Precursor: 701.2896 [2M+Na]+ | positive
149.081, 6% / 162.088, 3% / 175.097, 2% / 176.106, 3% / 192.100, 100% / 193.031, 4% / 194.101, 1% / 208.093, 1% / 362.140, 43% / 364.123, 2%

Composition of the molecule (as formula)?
C17H25NO4S
Functional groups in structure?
amide, sulfone, alcohol, benzene ring
Proposed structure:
Cc1ccc(C)c(S(=O)(=O)C2(C(=O)NCCCO)CCCC2)c1
MS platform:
Bruker timsTOF Pro 2
CE:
60 eV
CCS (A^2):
258.4
